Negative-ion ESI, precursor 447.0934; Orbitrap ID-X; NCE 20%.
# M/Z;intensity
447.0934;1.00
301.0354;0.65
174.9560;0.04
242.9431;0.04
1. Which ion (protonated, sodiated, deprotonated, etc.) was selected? [M-H]-
2. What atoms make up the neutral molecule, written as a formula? C21H20O11
3. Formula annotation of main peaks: 301.0354 C15H9O7-
4. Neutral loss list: C6H10O4 (an anhydro-deoxyhexose) to 301.0354
5. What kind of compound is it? Phenylpropanoids and polyketides / Flavonoids
6. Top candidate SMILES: CC1OC(Oc2cc(O)c3c(=O)c(O)c(-c4ccc(O)c(O)c4)oc3c2)C(O)C(O)C1O
7. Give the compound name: Vincetoxicoside B
8. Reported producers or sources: Hypericum japonicum, Arabidopsis thaliana
